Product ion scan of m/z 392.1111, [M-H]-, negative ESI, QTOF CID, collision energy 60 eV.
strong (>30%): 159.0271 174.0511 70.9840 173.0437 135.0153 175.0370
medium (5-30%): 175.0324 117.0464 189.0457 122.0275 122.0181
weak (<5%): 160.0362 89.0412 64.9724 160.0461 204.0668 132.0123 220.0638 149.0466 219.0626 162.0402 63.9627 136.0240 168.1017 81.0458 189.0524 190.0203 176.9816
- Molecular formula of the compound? C18H23N3O3S2
- Key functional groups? amide; benzene ring
- Putative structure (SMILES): CC(C(=O)NC1CCCCC1)S(=O)(=O)Cc1nnc(-c2ccccc2)s1
